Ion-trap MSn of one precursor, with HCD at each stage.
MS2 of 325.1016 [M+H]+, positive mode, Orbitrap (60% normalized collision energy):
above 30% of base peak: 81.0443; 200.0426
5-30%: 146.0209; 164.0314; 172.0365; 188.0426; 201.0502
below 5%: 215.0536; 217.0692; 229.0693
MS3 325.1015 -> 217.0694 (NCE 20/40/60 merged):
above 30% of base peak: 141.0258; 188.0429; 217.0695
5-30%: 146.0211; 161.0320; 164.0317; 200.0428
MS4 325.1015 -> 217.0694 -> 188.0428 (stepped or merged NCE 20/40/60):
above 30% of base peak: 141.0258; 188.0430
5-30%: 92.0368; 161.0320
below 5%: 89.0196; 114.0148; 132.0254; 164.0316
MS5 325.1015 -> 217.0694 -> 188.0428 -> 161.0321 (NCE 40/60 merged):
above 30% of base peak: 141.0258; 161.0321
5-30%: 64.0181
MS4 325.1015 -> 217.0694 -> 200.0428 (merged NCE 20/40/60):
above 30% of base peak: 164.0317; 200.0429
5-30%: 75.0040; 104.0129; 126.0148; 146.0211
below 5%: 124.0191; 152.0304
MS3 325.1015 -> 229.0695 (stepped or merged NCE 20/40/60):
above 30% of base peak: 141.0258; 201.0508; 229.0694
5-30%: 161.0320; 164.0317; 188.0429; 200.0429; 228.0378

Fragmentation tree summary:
C13H12F3N6O+ -(C5H4N2O)-> C8H8F3N4+ -(CH3N)-> C7H5F3N3+ -(CHN)-> C6H4F3N2+
C13H12F3N6O+ -(C5H4N2O)-> C8H8F3N4+ -(H3N)-> C8H5F3N3+
C13H12F3N6O+ -(C4H4N2O)-> C9H8F3N4+
formula	C13H11F3N6O
smiles	n1nc2cc(C(F)(F)F)ccn2c1CNC(=O)Cn1ccnc1
